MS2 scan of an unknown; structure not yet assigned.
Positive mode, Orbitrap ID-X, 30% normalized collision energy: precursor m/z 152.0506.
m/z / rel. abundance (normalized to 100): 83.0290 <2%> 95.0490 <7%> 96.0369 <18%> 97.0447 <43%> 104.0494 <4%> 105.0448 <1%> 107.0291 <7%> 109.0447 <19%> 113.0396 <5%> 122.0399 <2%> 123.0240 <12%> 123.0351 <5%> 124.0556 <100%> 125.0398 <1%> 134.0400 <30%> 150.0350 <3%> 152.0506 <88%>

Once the [M+H-H2O]+ adduct is accounted for, M = 152.0506 + 17.0033 = 169.0539 Da.
There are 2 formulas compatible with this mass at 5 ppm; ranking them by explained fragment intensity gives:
C8H8FNO2 -0.1 ppm, 98%
Top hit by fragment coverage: C8H8FNO2 [-0.1 ppm, RDBE 5]
With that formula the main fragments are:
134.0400 C8H5FN+, loss of water (H2O)
124.0556 C7H7FN+, loss of carbon monoxide (CO)
123.0240 C7H4FO+, loss of CH3N
113.0396 C6H6FO+, loss of C2HN
109.0447 C7H6F+, loss of CHNO; fluorobenzyl
107.0291 C7H4F+, loss of CH3NO
97.0447 C6H6F+, loss of C2HNO
96.0369 C6H5F+, loss of C2H2NO
95.0490 C6H7O+, loss of C2FN
Substructure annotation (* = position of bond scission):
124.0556 *c1cc(F)ccc1NC
123.0240 *C(=O)c1cc(F)ccc1*
97.0447 *c1ccc(F)cc1*
96.0369 *c1ccc(F)cc1*
Correct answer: CNc1ccc(F)cc1C(=O)O with formula C8H8FNO2
